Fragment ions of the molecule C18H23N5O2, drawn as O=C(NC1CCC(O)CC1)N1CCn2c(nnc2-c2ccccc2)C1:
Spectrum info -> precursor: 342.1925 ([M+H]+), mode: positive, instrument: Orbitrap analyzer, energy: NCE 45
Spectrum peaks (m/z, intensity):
#mass/charge  norm. int.  ion
44.0495  22  C2H6N+
56.0495  5  C3H6N+
81.0698  13  C6H9+
104.0495  9  C7H6N+
146.0713  2  C8H8N3+
158.0713  16  C9H8N3+
176.0820  48
184.0872  8  C11H10N3+
199.0980  5  C11H11N4+
201.1137  100  C11H13N4+
227.0931  9  C12H11N4O+
244.1197  16  C12H14N5O+
342.1929  4  C18H24N5O2+
